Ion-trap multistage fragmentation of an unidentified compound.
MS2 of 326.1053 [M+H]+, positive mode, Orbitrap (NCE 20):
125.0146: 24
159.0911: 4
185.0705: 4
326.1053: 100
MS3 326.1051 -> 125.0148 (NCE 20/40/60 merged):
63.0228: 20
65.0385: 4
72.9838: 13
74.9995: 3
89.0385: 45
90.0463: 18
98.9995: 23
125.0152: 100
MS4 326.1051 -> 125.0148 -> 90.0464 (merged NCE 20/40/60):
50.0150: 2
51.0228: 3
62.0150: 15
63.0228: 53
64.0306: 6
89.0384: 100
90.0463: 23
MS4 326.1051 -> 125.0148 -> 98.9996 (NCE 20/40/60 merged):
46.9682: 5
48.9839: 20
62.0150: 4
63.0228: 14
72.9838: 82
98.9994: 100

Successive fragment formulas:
C18H17ClN3O+ -(C11H11N3O)-> C7H6Cl+ -(Cl)-> C7H6+
C18H17ClN3O+ -(C11H11N3O)-> C7H6Cl+ -(C2H2)-> C5H4Cl+
Q: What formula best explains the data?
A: C18H16ClN3O
Q: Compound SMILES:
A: Cc1cc(C(=O)NCc2ccc(Cl)cc2)n(-c2ccccc2)n1
Q: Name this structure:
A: N-[(4-CHLOROPHENYL)METHYL]-3-METHYL-1-PHENYL-1H-PYRAZOLE-5-CARBOXAMIDE
